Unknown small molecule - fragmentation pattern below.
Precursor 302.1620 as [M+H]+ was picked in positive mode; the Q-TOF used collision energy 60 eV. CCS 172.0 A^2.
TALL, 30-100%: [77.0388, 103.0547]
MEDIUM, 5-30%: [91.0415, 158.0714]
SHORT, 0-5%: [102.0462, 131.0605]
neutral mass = 301.1539
precursor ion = C15H20N5O2+
fragments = 158.0714 C9H8N3+, 91.0415 C6H5N+, 77.0388 C6H5+
formula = C15H19N5O2
smiles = COC1CC(C(N)=O)N(Cc2cnn(-c3ccccc3)n2)C1
